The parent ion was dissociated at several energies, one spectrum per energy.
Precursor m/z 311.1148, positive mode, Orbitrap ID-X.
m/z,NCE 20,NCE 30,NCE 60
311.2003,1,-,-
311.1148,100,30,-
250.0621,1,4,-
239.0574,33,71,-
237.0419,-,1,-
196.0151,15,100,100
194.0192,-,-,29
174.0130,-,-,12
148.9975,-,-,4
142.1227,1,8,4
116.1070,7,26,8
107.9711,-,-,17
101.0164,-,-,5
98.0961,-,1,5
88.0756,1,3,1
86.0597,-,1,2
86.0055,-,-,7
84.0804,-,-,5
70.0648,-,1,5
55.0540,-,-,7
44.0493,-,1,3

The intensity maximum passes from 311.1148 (C11H18F3N4OS+) at low energy to 196.0151 (C5H5F3N3S+) at high energy.
Adduct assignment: [M+H]+. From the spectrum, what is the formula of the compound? C11H17F3N4OS. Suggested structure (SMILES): C1COC(C)(C)CN1CCNc1nc(C(F)(F)F)ns1.
